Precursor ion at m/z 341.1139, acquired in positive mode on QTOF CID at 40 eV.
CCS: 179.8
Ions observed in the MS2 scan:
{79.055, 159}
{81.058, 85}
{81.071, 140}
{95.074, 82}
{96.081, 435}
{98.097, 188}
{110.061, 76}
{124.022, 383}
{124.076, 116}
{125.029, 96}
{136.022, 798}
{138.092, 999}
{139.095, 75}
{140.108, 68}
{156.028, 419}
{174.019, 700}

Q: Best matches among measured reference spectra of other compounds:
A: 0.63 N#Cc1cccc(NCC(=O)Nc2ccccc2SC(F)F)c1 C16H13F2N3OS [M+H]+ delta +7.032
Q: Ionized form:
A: [M+H]+
Q: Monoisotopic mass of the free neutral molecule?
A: 340.1057
Q: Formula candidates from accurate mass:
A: C16H18F2N2O2S (+2.7 ppm), C10H21ClN6O3S (-5.3 ppm), C9H21ClF3N4O2P (+6.9 ppm), C16H15F3N2O3 (+9.3 ppm); 87 CHNOPSFCl formulas within 10 ppm
Q: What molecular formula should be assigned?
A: C16H18F2N2O2S
Q: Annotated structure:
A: c1cc(SC(F)F)ccc1NC(=O)C(CC)c1c(C)noc1C
